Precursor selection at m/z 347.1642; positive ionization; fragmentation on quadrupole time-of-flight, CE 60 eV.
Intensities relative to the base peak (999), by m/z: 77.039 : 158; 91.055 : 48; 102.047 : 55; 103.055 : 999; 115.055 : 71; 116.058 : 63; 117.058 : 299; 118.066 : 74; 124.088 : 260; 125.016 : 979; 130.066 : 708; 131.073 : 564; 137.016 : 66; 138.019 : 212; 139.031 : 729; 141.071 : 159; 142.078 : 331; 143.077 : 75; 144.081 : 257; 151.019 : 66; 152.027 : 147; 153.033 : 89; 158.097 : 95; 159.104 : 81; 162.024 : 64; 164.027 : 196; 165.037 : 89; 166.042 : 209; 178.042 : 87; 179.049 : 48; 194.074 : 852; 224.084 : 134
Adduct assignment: [M+H]+
Elemental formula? C18H23ClN4O
Proposed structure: CC1COC(c2cccc(Cl)c2)CN1Cc1nnc2n1CCCC2
